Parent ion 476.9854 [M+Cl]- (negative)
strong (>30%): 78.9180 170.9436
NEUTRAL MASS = 442.0164
FORMULA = C20H15BrN2O5
PRECURSOR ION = C20H15BrClN2O5-
SMILES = O=C(NN=Cc1ccc(COc2ccc(Br)cc2)o1)c1ccc2c(c1)OCO2
INSTRUMENT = Orbitrap ID-X
COLLISION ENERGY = NCE 60
